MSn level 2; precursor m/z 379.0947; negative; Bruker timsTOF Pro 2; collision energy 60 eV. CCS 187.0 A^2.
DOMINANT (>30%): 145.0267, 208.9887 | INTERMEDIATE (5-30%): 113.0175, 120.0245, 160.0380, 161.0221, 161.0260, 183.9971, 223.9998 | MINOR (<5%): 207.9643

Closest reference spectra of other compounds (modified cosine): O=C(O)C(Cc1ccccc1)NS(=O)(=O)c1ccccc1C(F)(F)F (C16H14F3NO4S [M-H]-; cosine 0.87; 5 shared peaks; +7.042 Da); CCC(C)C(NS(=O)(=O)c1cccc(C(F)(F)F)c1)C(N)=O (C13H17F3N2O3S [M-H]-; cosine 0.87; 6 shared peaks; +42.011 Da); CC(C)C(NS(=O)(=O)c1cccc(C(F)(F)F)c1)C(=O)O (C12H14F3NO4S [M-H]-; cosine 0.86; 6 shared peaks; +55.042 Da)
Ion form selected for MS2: [M-H]-
What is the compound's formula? C15H19F3N2O4S
Give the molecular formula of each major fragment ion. 223.9998 C7H5F3NO2S-; 208.9887 C7H4F3O2S-; 145.0267 C7H4F3-
Loss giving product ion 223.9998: C8H13NO2
In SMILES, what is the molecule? O=C(O)CCCN1CCN(S(=O)(=O)c2cccc(C(F)(F)F)c2)CC1
